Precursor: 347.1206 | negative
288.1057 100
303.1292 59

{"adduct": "[M-H]-", "neutral_mass": "348.1274", "formula": "C21H17FN2O2", "fragments": "303.1292 C20H16FN2-", "neutral_losses": "CO2 (carbon dioxide) to 303.1292", "smiles": "Cc1c(Cc2ccc3ccccc3n2)c2cc(F)ccc2n1CC(=O)O", "instrument": "Orbitrap ID-X", "collision_energy": "NCE 30"}
